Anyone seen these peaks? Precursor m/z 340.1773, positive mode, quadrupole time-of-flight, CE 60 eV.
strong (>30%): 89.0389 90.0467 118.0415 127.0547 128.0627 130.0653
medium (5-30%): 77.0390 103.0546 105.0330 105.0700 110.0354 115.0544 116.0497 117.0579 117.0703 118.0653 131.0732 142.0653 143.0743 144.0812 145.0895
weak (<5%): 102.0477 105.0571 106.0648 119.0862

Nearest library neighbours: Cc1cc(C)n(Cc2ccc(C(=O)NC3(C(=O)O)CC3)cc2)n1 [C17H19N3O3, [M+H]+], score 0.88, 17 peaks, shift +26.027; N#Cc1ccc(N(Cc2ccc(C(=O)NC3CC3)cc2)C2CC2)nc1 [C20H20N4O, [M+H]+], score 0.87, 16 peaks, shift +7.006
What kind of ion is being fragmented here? [M+H]+
Q: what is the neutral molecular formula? C18H21N5O2
Molecular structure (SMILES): C(=O)(NC1CC1)c1ccc(CN(C(=O)c2n[nH]nc2C)C2CC2)cc1
